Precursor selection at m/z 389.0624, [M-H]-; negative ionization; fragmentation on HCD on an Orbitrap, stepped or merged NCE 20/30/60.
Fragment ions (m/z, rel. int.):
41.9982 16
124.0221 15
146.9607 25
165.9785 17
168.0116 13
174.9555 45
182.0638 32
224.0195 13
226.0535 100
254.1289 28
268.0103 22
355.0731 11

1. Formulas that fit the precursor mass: C20H17Cl2FN2O (-1.3 ppm), C18H18N2O4S2 (-2.9 ppm), C14H15FN2O10 (-3.6 ppm), C29H10O2 (+4.1 ppm), C26H14O2S (-4.5 ppm); 111 CHNOPSFCl formulas within 5 ppm
2. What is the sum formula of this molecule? C18H18N2O4S2
3. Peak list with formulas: 268.0103 C11H10NO3S2-; 226.0535 C10H12NO3S-; 224.0195 C10H10NOS2-; 182.0638 C9H12NOS-; 168.0116 C7H6NO2S-; 165.9785 C7H4NS2-; 124.0221 C6H6NS-; 41.9982 CNO-
4. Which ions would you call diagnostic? 41.9982 = cyanate
5. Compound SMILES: CC1(C)Cc2c(sc(NC(=S)NC(=O)c3ccccc3)c2C(=O)O)CO1
